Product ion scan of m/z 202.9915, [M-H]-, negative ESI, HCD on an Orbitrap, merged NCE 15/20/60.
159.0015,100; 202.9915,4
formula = C8H6ClFO3
precursor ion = C8H5ClFO3-
fragments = 159.0015 C7H5ClFO-
rdbe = 5
name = 3-chloro-2-fluoro-5-methoxybenzoic acid
smiles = COc1cc(Cl)c(F)c(C(=O)O)c1
